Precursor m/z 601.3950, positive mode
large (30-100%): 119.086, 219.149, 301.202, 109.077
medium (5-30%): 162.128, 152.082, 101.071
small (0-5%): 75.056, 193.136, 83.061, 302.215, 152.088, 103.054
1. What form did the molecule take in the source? [2M+H]+
2. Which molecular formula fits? C17H24N4O
3. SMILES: Cc1ccc(C(C)N(C)C(=O)NC(C)c2cnn(C)c2)cc1
4. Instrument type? Bruker timsTOF Pro 2
5. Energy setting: 20/40/60 eV combined
6. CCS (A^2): 253.2
